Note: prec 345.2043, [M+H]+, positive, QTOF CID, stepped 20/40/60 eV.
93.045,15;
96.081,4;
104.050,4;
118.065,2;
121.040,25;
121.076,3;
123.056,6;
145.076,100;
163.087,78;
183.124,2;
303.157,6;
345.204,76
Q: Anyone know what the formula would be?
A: C17H24N6O2
Q: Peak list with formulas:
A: 303.157 C14H19N6O2+; 163.087 C9H11N2O+; 145.076 C9H9N2+; 121.040 C6H5N2O+; 93.045 C5H5N2+
Q: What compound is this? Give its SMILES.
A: CC(C)Nc1ncccc1C(=O)N1CCCC(O)(Cn2ccnn2)C1
Q: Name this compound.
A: 1-{2-[(propan-2-yl)amino]pyridine-3-carbonyl}-3-[(1H-1,2,3-triazol-1-yl)methyl]piperidin-3-ol
